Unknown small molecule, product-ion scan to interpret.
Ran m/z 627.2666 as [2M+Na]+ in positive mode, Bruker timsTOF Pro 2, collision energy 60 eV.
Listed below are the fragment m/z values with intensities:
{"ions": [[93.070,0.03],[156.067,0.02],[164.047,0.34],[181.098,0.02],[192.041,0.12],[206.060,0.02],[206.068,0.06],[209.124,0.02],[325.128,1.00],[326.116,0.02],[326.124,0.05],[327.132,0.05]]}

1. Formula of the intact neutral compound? C15H18N4O3
2. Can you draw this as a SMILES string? C#CC(CC)(CC)NC(=O)Cn1c(=O)c(C#N)cn(C)c1=O
3. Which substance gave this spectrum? 2-(5-cyano-3-methyl-2,6-dioxo-1,2,3,6-tetrahydropyrimidin-1-yl)-N-(3-ethylpent-1-yn-3-yl)acetamide
